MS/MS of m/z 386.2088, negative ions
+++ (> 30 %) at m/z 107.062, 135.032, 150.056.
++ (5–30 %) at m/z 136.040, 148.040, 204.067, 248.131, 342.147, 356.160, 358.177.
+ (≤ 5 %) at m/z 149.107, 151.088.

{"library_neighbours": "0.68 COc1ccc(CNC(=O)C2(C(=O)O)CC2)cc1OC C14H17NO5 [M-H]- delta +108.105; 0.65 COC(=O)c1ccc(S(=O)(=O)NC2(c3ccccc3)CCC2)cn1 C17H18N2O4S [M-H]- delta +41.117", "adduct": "[M-H]-", "candidate_formulas": "C21H29N3O4 (+0.7 ppm), C17H33F3NO3P (+2.7 ppm), C17H36F2NO2PS (-3.0 ppm), C24H28F3N (-3.4 ppm), C15H31F2N3O6 (-5.2 ppm); 57 CHNOPSFCl formulas within 10 ppm", "formula": "C21H29N3O4", "fragments": "342.147 C18H20N3O4-; 248.131 C14H18NO3-; 150.056 C8H8NO2-; 148.040 C8H6NO2-; 107.062 C6H7N2-", "smiles": "CCOc1ccc(CNC(=O)C2CCOC2c2ccnn2C(C)C)cc1OC", "name": "(2S,3S)-N-[(4-ethoxy-3-methoxyphenyl)methyl]-2-[1-(propan-2-yl)-1H-pyrazol-5-yl]oxolane-3-carboxamide", "instrument": "Bruker timsTOF Pro 2", "collision_energy": "40 eV", "ccs": "198.8"}
